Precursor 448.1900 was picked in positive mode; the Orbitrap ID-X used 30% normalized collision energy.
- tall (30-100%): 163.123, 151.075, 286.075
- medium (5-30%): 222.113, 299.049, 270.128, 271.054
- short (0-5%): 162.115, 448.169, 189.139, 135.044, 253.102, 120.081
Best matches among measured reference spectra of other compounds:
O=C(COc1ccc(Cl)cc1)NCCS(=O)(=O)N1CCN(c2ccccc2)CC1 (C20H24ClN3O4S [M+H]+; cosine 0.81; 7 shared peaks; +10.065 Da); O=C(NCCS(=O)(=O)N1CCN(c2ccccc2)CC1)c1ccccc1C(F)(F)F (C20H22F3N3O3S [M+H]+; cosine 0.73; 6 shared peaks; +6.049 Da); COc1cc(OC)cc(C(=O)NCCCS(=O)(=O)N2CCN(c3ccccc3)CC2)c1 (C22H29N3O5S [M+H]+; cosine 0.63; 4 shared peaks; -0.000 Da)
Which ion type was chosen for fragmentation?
[M+H]+
Which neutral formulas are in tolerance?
C22H29N3O5S (-0.2 ppm), C21H31ClFNO6 (+0.7 ppm), C21H34ClNO5S (-4.2 ppm), C16H34ClN3O7S (+4.8 ppm); 83 CHNOPSFCl formulas within 5 ppm
Deduce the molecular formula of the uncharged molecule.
C22H29N3O5S
Calculate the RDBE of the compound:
10
Which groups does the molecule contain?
amide, methoxy, aniline nitrogen, sulfonamide, benzene ring, piperazine
Molecular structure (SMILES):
COc1ccc(CC(=O)NCCS(=O)(=O)N2CCN(c3ccccc3)CC2)cc1OC
